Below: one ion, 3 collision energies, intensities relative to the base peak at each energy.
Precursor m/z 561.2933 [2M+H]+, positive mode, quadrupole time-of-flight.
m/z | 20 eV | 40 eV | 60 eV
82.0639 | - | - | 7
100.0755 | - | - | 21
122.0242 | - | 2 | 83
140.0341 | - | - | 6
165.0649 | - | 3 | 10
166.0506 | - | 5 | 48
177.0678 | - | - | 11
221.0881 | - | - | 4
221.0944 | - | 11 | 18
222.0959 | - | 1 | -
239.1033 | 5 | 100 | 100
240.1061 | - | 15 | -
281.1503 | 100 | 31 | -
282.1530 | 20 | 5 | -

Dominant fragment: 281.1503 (C14H21N2O4+) at low energy, 239.1033 (C11H15N2O4+) at high energy.
Q: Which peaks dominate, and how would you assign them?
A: 281.1503 C14H21N2O4+, 239.1033 C11H15N2O4+, 177.0678 C9H9N2O2+, 166.0506 C8H8NO3+, 122.0242 C6H4NO2+, 100.0755 C5H10NO+
Q: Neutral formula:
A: C14H20N2O4
Q: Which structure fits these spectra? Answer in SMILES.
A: CC(C)OCC1CN(C(=O)c2cc[nH]c(=O)c2)CCO1
